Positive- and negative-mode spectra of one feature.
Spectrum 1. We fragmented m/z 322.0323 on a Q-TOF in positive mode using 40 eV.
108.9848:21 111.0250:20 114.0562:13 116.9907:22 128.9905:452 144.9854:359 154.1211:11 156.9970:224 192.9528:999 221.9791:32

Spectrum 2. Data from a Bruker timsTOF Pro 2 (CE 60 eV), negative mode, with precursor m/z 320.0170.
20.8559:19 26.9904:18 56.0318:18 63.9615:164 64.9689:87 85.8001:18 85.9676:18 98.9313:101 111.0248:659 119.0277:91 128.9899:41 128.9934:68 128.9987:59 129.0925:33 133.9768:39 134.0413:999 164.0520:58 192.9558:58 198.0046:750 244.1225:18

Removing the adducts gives 321.0250 from 322.0323 as [M+H]+, 321.0243 from 320.0170 as [M-H]-.
Formula	C12H13ClFNO4S
Fragments	from the [M+H]+ precursor, 221.9791 C7H6ClFNO2S+; 192.9528 C6H3ClFO2S+; 128.9905 C6H3ClF+
Smiles	O=C(O)CN(C1CCC1)S(=O)(=O)c1ccc(F)cc1Cl
Name	2-(N-cyclobutyl-2-chloro-4-fluorobenzenesulfonamido)acetic acid
